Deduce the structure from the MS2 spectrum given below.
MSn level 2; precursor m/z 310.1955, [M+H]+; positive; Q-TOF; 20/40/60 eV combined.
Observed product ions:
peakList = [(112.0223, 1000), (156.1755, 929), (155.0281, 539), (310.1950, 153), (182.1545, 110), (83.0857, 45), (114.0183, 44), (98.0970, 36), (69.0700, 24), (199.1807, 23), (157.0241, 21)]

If [M+H]+ is correct, the neutral compound is 310.1955 - 1.0073 = 309.1882 Da.
Tolerance 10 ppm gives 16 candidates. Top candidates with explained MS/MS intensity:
C11H22F3N7 -2.1 ppm, 62%
C16H27N3OS +2.4 ppm, 98%
C14H32NO2PS -3.0 ppm, 61%
C14H29FNO3P +4.3 ppm, 61%
C13H25F2N3O3 +5.9 ppm, 62%
Formula C16H27N3OS matches the most product ion signal (+2.4 ppm, 5 rings plus double bonds).
Fragment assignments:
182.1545 C11H20NO+, loss of C5H8N2S
156.1755 C10H22N+, loss of C6H6N2OS
155.0281 C6H7N2OS+, loss of C10H21N
112.0223 C5H6NS+, loss of C11H22N2O
98.0970 C6H12N+, loss of C10H16N2OS
83.0857 C6H11+, loss of C10H17N3OS
Rough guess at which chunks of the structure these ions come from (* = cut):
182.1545 *C(=O)N1CCC(C)(CC(C)C)CC1
156.1755 *N1CCC(C)(CC(C)C)CC1
155.0281 *C(=O)NC(C)c1nccs1
112.0223 *C(C)c1nccs1
Matched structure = 4-methyl-4-(2-methylpropyl)-N-[1-(1,3-thiazol-2-yl)ethyl]piperidine-1-carboxamide, C16H27N3OS, C1CC(C)(CC(C)C)CCN1C(=O)NC(C)c1nccs1
